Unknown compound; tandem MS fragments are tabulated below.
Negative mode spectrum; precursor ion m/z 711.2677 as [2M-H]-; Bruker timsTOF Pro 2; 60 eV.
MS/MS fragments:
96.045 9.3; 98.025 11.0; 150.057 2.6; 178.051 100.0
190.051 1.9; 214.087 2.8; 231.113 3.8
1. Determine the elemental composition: C19H20N2O5
2. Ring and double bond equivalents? 11
3. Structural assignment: CCc1ccccc1N1CC(C(=O)NCc2ccc(C(=O)O)o2)CC1=O
4. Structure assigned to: 5-({[1-(2-ethylphenyl)-5-oxopyrrolidin-3-yl]formamido}methyl)furan-2-carboxylic acid
